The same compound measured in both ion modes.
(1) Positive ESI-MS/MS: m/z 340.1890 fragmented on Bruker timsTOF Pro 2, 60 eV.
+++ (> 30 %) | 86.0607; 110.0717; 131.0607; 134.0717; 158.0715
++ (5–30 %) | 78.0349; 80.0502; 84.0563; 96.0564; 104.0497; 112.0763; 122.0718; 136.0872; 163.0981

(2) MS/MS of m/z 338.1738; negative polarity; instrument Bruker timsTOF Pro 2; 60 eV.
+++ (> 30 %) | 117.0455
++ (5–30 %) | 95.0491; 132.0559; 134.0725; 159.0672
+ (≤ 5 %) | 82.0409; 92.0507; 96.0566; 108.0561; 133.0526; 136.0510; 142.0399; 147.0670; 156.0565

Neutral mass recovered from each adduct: 339.1817 from 340.1890 as [M+H]+, 339.1811 from 338.1738 as [M-H]-.
- Anyone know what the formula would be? C17H21N7O
- Annotate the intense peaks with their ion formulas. from the [M+H]+ precursor, 158.0715 C9H8N3+, 134.0717 C7H8N3+, 110.0717 C5H8N3+, 86.0607 C4H8NO+, 80.0502 C5H6N+
- Predicted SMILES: COC1CC(c2nc(C)n[nH]2)N(Cc2ncnn2-c2ccccc2)C1
- Assigned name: 5-{[(2S,4R)-4-methoxy-2-(3-methyl-1H-1,2,4-triazol-5-yl)pyrrolidin-1-yl]methyl}-1-phenyl-1H-1,2,4-triazole
